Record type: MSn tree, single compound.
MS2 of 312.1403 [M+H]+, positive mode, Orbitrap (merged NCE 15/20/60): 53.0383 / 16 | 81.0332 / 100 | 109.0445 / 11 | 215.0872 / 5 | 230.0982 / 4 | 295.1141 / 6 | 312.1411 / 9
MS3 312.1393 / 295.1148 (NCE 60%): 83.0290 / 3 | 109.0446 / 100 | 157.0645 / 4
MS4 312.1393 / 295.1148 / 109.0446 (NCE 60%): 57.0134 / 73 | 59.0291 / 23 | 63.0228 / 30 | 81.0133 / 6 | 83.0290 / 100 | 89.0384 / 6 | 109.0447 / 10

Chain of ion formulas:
C19H19FNO2+, minus H3N gives C19H16FO2+, minus C12H10O2 gives C7H6F+
formula	C19H18FNO2
smiles	c1c(CNCc2ccco2)cccc1OCc1ccccc1F
